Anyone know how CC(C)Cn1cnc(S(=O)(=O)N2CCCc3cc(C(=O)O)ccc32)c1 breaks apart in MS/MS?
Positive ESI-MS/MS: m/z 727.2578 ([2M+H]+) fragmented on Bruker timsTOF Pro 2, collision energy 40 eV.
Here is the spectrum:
```text
1) 364.133 | 1.00
2) 346.122 | 0.10
3) 176.071 | 0.02
4) 160.077 | 0.10
5) 133.090 | 0.03
6) 125.108 | 0.03
```
